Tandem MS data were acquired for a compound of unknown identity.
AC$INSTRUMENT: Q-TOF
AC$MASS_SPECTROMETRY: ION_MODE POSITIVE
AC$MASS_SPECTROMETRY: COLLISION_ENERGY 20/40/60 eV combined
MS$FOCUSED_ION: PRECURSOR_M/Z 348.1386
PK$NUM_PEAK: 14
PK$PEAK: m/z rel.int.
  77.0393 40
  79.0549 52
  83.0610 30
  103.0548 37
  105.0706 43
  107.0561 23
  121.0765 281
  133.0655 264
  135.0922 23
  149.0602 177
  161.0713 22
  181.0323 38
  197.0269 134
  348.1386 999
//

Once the [M+H]+ adduct is accounted for, M = 348.1386 - 1.0073 = 347.1313 Da.
Mass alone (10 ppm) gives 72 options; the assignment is C17H21N3O3S, error +2.8 ppm, RDBE 9.
So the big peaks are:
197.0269 C9H9O3S+, loss of C8H13N3
133.0655 C9H9O+, loss of C8H13N3O2S
121.0765 C7H9N2+, loss of C10H13NO3S
105.0706 C8H9+, loss of C9H13N3O3S
79.0549 C6H7+, loss of C11H15N3O3S
Structure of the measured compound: N-({5H,6H,7H,8H-imidazo[1,2-a]pyridin-7-yl}methyl)-2-methyl-2,3-dihydro-1-benzofuran-5-sulfonamide, C17H21N3O3S, CC1Cc2cc(S(=O)(=O)NCC3CCn4ccnc4C3)ccc2O1.
